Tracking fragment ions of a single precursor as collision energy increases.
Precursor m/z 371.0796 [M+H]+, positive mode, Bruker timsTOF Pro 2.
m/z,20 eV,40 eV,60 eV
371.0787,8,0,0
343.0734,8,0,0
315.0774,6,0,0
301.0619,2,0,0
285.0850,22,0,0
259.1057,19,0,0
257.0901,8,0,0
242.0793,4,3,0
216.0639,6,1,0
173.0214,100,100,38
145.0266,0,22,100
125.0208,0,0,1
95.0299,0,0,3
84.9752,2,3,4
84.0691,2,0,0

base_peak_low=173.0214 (C8H4F3O+); base_peak_high=145.0266 (C7H4F3+)
- Fragmentation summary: 285.0850 C13H12F3N2O2+, 259.1057 C12H14F3N2O+, 173.0214 C8H4F3O+, 145.0266 C7H4F3+
- Top-ranked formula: C15H13F3N4O2S
- Report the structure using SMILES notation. O=C(c1ccc(C(F)(F)F)cc1)N1CCN(C(=O)c2cnns2)CC1
